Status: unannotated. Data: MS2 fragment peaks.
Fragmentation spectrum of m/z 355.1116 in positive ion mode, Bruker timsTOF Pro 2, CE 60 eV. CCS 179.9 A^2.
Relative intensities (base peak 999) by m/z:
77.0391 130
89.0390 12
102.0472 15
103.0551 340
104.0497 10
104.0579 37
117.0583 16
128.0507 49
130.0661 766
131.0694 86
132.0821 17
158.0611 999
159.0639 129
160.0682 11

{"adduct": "[M+H]+", "formula": "C19H18N2O3S", "groups": "amide; benzene ring; indole", "name": "N-(1,1-dioxo-2,3-dihydro-1lambda6-benzothiophen-3-yl)-N,2-dimethyl-1H-indole-3-carboxamide", "smiles": "Cc1[nH]c2ccccc2c1C(=O)N(C)C1CS(=O)(=O)c2ccccc21"}
